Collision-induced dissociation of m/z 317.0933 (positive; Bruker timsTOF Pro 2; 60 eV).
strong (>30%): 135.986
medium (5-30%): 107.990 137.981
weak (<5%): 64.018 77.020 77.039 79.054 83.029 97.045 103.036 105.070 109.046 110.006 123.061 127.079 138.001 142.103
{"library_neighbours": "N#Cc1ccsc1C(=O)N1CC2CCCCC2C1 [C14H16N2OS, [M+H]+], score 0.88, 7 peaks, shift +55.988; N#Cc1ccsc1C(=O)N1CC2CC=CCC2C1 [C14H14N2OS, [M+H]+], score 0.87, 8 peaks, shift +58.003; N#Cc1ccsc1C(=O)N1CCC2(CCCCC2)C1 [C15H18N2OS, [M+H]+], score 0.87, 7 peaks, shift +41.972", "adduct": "[M+H]+", "neutral_mass": "316.0857", "formula": "C14H15F3N2OS", "fragments": "135.986 C6H2NOS+, 107.990 C5H2NS+, 64.018 C4H2N+", "groups": "amide, nitrile, piperidine, thiophene, trifluoromethyl", "name": "2-[3,3-dimethyl-4-(trifluoromethyl)piperidine-1-carbonyl]thiophene-3-carbonitrile", "smiles": "CC1(C)CN(C(=O)c2sccc2C#N)CCC1C(F)(F)F"}
